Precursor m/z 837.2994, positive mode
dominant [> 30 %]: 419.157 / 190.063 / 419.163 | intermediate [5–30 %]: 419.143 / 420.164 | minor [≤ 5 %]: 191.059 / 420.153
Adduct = [2M+H]+
Formula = C23H22N4O2S
Smiles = Cc1ccc(Sc2ccc(NC(=O)Cc3c(C)[nH]c4ccnn4c3=O)cc2)c(C)c1
Name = N-{4-[(2,4-dimethylphenyl)sulfanyl]phenyl}-2-{5-methyl-7-oxo-4H,7H-pyrazolo[1,5-a]pyrimidin-6-yl}acetamide
Instrument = Bruker timsTOF Pro 2
Collision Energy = 20 eV
